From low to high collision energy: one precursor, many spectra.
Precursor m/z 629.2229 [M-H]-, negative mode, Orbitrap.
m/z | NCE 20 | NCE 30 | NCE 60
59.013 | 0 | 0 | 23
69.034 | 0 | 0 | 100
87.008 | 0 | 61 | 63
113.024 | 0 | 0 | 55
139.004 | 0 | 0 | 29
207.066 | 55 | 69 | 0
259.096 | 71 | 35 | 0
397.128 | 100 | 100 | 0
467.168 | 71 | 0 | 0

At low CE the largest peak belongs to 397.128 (C22H21O7-); by high CE, 69.034 (C4H5O-) is largest.
Major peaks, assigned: 467.168 C26H27O8-, 397.128 C22H21O7-, 259.096 C15H15O4-, 207.066 C11H11O4-, 139.004 C6H3O4-, 113.024 C5H5O3-, 87.008 C3H3O3-, 69.034 C4H5O-. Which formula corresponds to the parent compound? C32H38O13. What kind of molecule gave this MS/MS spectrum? Terpene glycosides. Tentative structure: CC=C1C(OC2OC(CO)C(O)C(O)C2O)OC=C(C(=O)OCCc2ccc(O)cc2)C1CC(=O)OCCc1ccc(O)cc1.
